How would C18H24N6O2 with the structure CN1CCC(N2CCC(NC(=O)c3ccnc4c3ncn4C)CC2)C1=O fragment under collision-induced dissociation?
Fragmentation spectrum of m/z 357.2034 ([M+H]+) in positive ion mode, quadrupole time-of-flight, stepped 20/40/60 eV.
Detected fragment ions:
mz_values: [99.093, 110.097, 127.087, 132.057, 159.068, 160.053, 179.119, 181.134, 229.109, 243.125, 286.167, 357.204]
intensity_values: [83, 96, 264, 39, 62, 66, 23, 215, 44, 21, 74, 999]
ann: ["C5H11N2+", "C7H12N+", "C6H11N2O+", "C7H6N3+", "C8H7N4+", null, "C10H15N2O+", "C10H17N2O+", "C12H13N4O+", "C13H15N4O+", "C15H20N5O+", "C18H25N6O2+"]
Ion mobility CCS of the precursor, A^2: 186.3
